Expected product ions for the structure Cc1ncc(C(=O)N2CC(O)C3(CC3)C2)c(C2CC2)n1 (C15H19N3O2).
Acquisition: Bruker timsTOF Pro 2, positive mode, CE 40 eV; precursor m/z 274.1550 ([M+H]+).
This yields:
strong (>30%): 77.039 [C6H5+] 94.066 [C6H8N+] 120.045 [C7H6NO+] 122.060 [C7H8NO+] 145.076 [C9H9N2+] 161.071 [C9H9N2O+] 163.087 [C9H11N2O+]
medium (5-30%): 92.050 [C6H6N+]
CCS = 169.4
